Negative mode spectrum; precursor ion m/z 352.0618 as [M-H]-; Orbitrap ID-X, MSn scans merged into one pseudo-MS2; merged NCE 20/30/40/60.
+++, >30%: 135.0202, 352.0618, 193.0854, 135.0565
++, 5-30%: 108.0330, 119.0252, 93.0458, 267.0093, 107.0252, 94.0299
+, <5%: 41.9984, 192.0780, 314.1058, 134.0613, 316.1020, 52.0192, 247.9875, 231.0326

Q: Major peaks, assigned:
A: 193.0854 C9H11N3O2-, 135.0565 C7H7N2O-, 135.0202 C6H3N2O2-, 119.0252 C6H3N2O-, 93.0458 C5H5N2-
Q: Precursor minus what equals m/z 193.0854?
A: C7H5Cl2
Q: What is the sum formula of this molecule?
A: C16H17Cl2N3O2
Q: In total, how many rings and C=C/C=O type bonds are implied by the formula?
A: 9
Q: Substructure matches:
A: amide, primary amine, benzene ring, pyridine, aryl chloride
Q: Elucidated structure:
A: CC(N)CC(=O)Nc1ccc(=O)n(Cc2ccc(Cl)c(Cl)c2)c1
Q: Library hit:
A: 3-amino-N-{1-[(3,4-dichlorophenyl)methyl]-6-oxo-1,6-dihydropyridin-3-yl}butanamide
